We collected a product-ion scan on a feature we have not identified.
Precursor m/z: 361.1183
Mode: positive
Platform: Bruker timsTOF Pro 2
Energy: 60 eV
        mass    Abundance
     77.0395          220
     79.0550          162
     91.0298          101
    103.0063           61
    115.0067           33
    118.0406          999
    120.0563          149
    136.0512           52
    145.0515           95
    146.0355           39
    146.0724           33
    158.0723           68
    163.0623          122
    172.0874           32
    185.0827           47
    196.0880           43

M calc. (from [M+H]+): 361.1183 - 1.0073 = 360.1110 Da
formula_candidates=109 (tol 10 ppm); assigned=C16H17ClN6O2; error=+2.4 ppm; rdbe=11
Assign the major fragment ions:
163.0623 C7H7N4O+, loss of C9H11ClN2O
145.0515 C7H5N4+, loss of C9H13ClN2O2
120.0563 C6H6N3+, loss of C10H12ClN3O2
118.0406 C6H4N3+, loss of C10H14ClN3O2
91.0298 C5H3N2+, loss of C11H15ClN4O2
79.0550 C6H7+, loss of C10H11ClN6O2
77.0395 C6H5+, loss of C10H13ClN6O2
Bond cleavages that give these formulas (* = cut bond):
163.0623 *NC(=O)c1ccn2ccnc2n1
120.0563 *c1ccn2ccnc2n1
118.0406 *c1ccn2ccnc2n1
Correct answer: O=C(NC1CC(Cn2cc(Cl)cn2)CC1O)c1ccn2ccnc2n1 with formula C16H17ClN6O2
